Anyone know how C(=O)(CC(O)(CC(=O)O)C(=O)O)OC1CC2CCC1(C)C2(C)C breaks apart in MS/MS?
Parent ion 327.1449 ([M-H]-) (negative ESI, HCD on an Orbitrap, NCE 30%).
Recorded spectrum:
over 30%: 111.008 [C5H3O3-] | 5 to 30%: 87.008 [C3H3O3-] 44.998 [CHO2-] 173.008 [C6H5O6-] 327.144 [C16H23O7-] 265.145
